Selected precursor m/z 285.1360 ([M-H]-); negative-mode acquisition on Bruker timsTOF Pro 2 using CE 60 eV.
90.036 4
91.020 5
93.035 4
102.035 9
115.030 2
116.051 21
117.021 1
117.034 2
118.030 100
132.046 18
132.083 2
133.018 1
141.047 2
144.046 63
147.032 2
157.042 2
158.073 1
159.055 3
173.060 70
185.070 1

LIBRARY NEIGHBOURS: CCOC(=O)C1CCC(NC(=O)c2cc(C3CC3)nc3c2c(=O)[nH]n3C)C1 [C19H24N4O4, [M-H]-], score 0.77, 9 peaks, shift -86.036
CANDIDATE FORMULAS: C15H18N4O2 (+1.1 ppm), C8H18N10S (-1.3 ppm), C9H20F2N4O4 (-6.9 ppm); 24 CHNOPSFCl formulas within 10 ppm
FORMULA: C15H18N4O2
FRAGMENTS: 159.055 C9H7N2O-
NAME: 6-cyclopropyl-N-(cyclopropylmethyl)-1-methyl-3-oxo-1H,2H,3H-pyrazolo[3,4-b]pyridine-4-carboxamide
SMILES: Cn1[nH]c(=O)c2c(C(=O)NCC3CC3)cc(C3CC3)nc21
